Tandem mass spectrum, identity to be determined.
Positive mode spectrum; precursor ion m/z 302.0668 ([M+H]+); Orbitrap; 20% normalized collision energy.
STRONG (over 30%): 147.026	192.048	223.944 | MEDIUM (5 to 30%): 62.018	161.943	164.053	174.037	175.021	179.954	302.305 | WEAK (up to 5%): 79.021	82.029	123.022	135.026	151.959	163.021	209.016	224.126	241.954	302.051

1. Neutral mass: 301.0595
2. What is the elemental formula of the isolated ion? C16H16NOS2+
3. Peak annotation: 192.048 C10H10NOS+, 175.021 C10H7OS+, 174.037 C10H8NS+, 164.053 C9H10NS+, 163.021 C9H7OS+, 147.026 C9H7S+
4. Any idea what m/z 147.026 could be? C9H7S+
5. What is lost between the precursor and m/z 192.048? C6H6S
6. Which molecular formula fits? C16H15NOS2
7. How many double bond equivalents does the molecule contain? 10
8. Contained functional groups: lactam, thioether, benzene ring
9. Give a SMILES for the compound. O=C1NCCC1(Sc1ccccc1)Sc1ccccc1
